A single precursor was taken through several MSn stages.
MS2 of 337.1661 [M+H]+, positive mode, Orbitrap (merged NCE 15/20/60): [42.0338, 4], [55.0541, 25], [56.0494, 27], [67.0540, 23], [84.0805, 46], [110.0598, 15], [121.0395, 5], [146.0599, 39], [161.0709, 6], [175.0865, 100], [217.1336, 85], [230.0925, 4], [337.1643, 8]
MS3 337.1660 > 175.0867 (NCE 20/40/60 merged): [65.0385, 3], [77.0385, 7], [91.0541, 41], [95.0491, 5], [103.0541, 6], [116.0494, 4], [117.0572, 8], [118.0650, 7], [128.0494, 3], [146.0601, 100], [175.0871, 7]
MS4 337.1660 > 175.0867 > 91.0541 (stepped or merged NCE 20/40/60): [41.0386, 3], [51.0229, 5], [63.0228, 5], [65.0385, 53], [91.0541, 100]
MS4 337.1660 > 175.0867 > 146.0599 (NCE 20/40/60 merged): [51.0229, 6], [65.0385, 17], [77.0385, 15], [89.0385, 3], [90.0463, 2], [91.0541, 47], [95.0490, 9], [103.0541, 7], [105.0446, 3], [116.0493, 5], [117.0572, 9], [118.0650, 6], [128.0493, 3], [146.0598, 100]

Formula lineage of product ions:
C19H21N4O2+ -(C9H10N2O)-> C10H11N2O+ -(C3H4N2O)-> C7H7+
C19H21N4O2+ -(C9H10N2O)-> C10H11N2O+ -(CH3N)-> C9H8NO+
So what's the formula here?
C19H20N4O2
Can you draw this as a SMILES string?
Cc1cccc(NC(=O)N2CCC(Oc3ncccc3C#N)CC2)c1
